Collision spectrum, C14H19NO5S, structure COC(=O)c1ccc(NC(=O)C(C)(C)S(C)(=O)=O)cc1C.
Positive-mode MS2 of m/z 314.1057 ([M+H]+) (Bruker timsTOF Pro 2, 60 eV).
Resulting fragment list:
• 146.0971 : 100 = C10H12N+
• 134.0605 : 51 = C8H8NO+
• 131.0734 : 47
• 106.0694 : 42
• 132.0807 : 41
• 91.0545 : 38 = C7H7+
• 107.0730 : 30 = C7H9N+
• 206.1185 : 26 = C12H16NO2+
